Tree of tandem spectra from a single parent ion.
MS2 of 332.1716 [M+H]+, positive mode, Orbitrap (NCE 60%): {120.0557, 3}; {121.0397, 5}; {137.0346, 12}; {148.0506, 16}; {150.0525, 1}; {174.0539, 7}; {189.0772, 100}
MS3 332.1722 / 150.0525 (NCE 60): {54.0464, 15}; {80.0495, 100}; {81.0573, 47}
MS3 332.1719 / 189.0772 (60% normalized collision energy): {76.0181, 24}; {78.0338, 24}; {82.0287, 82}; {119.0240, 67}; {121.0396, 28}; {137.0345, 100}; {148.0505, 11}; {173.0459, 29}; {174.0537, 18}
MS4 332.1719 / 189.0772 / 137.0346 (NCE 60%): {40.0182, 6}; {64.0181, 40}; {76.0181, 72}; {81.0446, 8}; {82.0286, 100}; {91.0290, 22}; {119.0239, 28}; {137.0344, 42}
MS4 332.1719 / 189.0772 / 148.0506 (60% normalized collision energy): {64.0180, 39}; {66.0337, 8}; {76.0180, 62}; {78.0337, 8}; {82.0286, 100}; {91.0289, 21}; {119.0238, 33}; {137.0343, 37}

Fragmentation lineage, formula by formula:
C16H22N5O3+, minus C7H13NO2 gives C9H9N4O+, minus C2H3N gives C7H6N3O+
- Chemical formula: C16H21N5O3
- Structure, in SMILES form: Cc1nn(C)c2ncc(NC(=O)N3CCOC4(CCOC4)C3)cc12
